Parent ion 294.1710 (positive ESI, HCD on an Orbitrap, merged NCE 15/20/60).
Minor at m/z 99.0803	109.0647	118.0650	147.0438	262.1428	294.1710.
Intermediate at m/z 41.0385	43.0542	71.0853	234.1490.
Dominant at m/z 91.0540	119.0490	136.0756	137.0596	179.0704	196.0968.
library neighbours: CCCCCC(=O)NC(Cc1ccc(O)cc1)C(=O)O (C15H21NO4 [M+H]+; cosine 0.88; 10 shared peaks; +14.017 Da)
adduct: [M+H]+
neutral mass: 293.1627
candidate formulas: C9H20F5N5 (-0.6 ppm), C14H28FNS2 (-3.4 ppm), C16H23NO4 (+3.5 ppm), C14H25F2NOS (+4.2 ppm); 8 CHNOPSFCl formulas within 5 ppm
formula: C16H23NO4
fragments: 234.1490 C14H20NO2+; 196.0968 C10H14NO3+; 179.0704 C10H11O3+; 137.0596 C8H9O2+; 136.0756 C8H10NO+; 119.0490 C8H7O+; 91.0540 C7H7+; 43.0542 C3H7+
name: Defensamide
smiles: c1cc(O)ccc1CC(NC(=O)CCCCC)C(=O)OC
